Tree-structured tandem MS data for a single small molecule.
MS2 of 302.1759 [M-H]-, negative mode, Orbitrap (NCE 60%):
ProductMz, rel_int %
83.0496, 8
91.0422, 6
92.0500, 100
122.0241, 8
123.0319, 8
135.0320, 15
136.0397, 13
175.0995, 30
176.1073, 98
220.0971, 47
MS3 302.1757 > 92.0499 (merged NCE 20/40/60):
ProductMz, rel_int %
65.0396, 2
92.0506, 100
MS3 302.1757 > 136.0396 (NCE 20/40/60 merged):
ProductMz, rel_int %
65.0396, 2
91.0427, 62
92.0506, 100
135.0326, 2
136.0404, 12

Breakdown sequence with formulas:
C18H24NO3- -(C12H18O3)-> C6H6N-
C18H24NO3- -(C11H18O)-> C7H6NO2-
FORMULA: C18H25NO3
SMILES: CCCCC(=O)Nc1ccc(C(=O)OC2CCCCC2)cc1
